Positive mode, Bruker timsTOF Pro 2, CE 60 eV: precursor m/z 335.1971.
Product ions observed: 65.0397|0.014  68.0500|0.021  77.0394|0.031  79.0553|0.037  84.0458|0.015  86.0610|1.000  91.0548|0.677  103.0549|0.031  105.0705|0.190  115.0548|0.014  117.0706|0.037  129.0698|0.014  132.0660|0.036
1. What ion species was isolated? [M+H]+
2. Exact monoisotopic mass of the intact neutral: 334.1893
3. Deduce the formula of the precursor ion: C18H27N2O4+
4. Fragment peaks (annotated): 132.0660 C5H10NO3+, 117.0706 C9H9+, 105.0705 C8H9+, 103.0549 C8H7+, 91.0548 C7H7+, 86.0610 C4H8NO+, 79.0553 C6H7+, 77.0394 C6H5+
5. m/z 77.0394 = C6H5+
6. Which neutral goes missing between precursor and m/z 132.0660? C13H17NO
7. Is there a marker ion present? 91.0548 = benzyl/tropylium; 77.0394 = phenyl
8. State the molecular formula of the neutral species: C18H26N2O4
9. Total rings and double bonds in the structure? 7
10. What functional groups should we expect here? carboxylic acid; urea; benzene ring; morpholine
11. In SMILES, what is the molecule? CC(C)C(CNC(=O)N1CCOC(C(=O)O)C1)Cc1ccccc1
12. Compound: 4-[(2-benzyl-3-methylbutyl)carbamoyl]morpholine-2-carboxylic acid
